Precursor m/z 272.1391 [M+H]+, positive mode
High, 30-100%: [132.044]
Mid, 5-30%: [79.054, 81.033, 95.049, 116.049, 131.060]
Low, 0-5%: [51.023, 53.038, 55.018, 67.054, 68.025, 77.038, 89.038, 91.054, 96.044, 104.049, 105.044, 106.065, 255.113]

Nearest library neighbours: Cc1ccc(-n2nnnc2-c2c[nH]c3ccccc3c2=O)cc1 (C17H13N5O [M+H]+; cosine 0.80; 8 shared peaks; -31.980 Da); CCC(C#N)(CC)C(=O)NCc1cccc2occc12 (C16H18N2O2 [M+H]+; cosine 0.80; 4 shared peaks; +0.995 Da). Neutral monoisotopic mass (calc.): 271.1321. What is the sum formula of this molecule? C15H17N3O2. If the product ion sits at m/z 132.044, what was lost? C7H12N2O. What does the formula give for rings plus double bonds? 9. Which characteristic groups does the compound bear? primary amine; benzene ring. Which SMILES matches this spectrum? NCc1ccc(-c2noc(C3CC4CCC3O4)n2)cc1. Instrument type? Orbitrap ID-X. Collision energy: NCE 60.
